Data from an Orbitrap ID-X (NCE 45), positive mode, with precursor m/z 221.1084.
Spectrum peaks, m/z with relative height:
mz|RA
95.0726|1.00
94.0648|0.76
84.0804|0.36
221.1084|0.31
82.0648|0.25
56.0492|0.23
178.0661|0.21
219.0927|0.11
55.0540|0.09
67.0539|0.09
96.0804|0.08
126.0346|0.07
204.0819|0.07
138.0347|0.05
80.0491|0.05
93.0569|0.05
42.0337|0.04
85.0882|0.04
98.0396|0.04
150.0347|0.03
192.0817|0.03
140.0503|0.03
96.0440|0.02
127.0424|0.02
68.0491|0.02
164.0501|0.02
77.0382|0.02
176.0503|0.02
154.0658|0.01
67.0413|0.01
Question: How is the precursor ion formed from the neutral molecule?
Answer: [M+H]+
Question: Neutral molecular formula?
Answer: C12H13FN2O
Question: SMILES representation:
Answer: Fc1ccc2c(C3CCNCC3)noc2c1
